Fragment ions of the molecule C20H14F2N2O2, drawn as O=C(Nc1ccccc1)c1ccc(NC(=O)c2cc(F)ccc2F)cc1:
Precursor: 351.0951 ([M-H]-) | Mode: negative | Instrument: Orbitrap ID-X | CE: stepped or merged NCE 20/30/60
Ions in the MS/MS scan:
[351.093 62][C20H13F2N2O2-] [237.065 100][C14H9N2O2-] [118.029 8][C7H4NO-] [113.020 33][C6H3F2-] [93.014 48][C6H2F-] [92.050 21][C6H6N-] [73.008 2][C6H-] [41.998 4][CNO-]
